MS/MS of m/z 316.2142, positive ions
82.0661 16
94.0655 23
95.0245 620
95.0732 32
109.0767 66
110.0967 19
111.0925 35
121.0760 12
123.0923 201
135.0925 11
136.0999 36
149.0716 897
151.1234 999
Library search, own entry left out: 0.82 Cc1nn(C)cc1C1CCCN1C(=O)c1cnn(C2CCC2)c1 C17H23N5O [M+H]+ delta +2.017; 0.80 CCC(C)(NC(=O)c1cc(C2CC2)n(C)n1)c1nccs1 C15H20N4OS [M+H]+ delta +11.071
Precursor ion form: [M+H]+
Neutral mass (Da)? 315.2059
Which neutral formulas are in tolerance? C9H27ClFN9 (+2.3 ppm), C17H25N5O (+3.2 ppm), C17H33NS2 (+4.7 ppm), C14H29N5OS (-7.5 ppm); 10 CHNOPSFCl formulas within 10 ppm
Formula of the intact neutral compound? C17H25N5O
Assign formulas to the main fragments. 151.1234 C9H15N2+, 149.0716 C8H9N2O+, 136.0999 C8H12N2+, 123.0923 C7H11N2+, 111.0925 C6H11N2+, 109.0767 C6H9N2+, 95.0245 C4H3N2O+
Enter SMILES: Cn1nc(C)c(CC(C)NC(=O)c2cnn(C3CCC3)c2)c1C
Instrument: Bruker timsTOF Pro 2
Which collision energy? 40 eV
Collision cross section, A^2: 181.2
